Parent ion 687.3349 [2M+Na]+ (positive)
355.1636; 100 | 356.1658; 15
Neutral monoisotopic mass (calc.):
332.1736
State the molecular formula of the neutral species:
C18H24N2O4
Which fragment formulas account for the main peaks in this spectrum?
355.1636 C18H24N2NaO4+
Which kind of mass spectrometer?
Bruker timsTOF Pro 2
CE:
40 eV
CCS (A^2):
255.3
